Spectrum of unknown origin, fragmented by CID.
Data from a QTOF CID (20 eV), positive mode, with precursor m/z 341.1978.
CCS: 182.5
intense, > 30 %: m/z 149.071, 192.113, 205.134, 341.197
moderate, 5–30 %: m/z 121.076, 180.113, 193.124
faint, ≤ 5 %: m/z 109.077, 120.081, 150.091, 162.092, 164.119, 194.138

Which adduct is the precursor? [M+H]+. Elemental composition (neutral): C19H24N4O2. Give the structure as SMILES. Cc1ccc(NC(=O)CN(C)CCC(=O)Nc2ccccc2C)nc1.
